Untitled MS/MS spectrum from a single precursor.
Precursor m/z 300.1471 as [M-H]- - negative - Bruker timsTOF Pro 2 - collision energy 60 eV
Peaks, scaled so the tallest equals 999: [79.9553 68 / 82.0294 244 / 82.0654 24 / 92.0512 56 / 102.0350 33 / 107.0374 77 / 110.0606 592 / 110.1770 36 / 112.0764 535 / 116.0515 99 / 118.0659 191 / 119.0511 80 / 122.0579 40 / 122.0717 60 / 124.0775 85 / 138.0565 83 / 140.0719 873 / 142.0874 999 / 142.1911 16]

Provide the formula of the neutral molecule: C15H19N5O2
What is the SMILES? O=C(CC1CCCOC1)NCc1ccc(-c2nnn[nH]2)cc1
What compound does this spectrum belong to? 2-(oxan-3-yl)-N-{[4-(1H-1,2,3,4-tetrazol-5-yl)phenyl]methyl}acetamide
